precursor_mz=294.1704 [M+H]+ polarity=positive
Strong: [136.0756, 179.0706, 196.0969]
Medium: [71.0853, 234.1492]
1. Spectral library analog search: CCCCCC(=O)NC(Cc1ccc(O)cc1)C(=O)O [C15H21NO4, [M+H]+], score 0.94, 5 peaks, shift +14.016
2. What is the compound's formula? C16H23NO4
3. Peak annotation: 234.1492 C14H20NO2+; 196.0969 C10H14NO3+; 179.0706 C10H11O3+; 136.0756 C8H10NO+; 71.0853 C5H11+
4. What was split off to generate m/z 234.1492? C2H4O2
5. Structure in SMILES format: CCCCCC(=O)NC(Cc1ccc(O)cc1)C(=O)OC
6. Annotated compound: Defensamide
7. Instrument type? Orbitrap ID-X
8. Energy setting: NCE 20
